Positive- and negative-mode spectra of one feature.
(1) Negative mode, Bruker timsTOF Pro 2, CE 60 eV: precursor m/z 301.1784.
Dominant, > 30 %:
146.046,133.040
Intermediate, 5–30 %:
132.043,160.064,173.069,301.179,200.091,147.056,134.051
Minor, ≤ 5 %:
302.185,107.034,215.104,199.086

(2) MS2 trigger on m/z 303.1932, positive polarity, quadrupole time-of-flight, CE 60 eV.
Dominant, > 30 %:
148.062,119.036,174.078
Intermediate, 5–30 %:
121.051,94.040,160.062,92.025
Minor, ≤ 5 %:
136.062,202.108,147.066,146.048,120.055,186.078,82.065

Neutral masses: 302.1857 from 301.1784 as [M-H]-, 302.1859 from 303.1932 as [M+H]+.
Q: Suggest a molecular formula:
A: C15H22N6O
Q: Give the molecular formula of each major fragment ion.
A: from the [M+H]+ precursor, 174.078 C8H8N5+, 160.062 C7H6N5+, 148.062 C6H6N5+, 121.051 C5H5N4+, 119.036 C5H3N4+
Q: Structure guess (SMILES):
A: c1nc(N2CCC(NC3CCOCC3)CC2)c2[nH]cnc2n1
